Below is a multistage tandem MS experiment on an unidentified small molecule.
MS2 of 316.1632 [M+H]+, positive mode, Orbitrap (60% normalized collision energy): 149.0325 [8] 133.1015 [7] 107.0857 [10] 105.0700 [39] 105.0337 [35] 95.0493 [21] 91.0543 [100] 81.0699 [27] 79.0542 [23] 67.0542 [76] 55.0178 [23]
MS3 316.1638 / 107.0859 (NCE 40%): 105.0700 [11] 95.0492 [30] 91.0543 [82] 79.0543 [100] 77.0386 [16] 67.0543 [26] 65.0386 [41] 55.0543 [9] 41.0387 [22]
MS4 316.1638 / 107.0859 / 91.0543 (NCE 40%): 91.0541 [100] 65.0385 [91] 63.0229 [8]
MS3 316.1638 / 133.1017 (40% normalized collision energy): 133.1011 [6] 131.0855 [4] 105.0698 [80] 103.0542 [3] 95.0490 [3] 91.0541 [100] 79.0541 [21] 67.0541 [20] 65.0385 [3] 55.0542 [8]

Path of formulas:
C15H21F3N3O+, minus C7H10F3N3O gives C8H11+, minus CH4 gives C7H7+
C15H21F3N3O+, minus C5H8F3N3O gives C10H13+
1. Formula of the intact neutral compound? C15H20F3N3O
2. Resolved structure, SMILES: O=C(NCc1ncc(C(F)(F)F)[nH]1)C1CC1C1CCCCC1
3. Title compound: 2-cyclohexyl-N-{[4-(trifluoromethyl)-1H-imidazol-2-yl]methyl}cyclopropane-1-carboxamide
